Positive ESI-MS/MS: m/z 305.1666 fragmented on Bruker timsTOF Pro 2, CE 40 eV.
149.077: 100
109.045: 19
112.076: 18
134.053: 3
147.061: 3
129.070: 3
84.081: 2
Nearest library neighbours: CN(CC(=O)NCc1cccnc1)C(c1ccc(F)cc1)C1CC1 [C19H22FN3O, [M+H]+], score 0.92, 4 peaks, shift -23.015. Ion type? [M+H]+. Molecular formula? C17H21FN2O2. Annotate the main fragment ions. 149.077 C10H10F+; 147.061 C10H8F+; 134.053 C9H7F+; 112.076 C6H10NO+; 109.045 C7H6F+. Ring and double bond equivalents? 8. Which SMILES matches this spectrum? CN1C(=O)CCCC1C(=O)NC1CCCc2cc(F)ccc21.
